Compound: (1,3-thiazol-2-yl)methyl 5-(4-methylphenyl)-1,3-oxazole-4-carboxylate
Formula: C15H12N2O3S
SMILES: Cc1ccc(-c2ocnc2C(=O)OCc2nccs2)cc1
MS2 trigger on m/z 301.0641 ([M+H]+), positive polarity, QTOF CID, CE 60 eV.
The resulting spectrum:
ABUNDANT at m/z 91.0545 [C7H7+]; 98.0063 [C4H4NS+]; 103.0546; 119.0499; 130.0657 [C9H8N+].
LESS ABUNDANT at m/z 77.0388 [C6H5+].
Collision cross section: 167.8
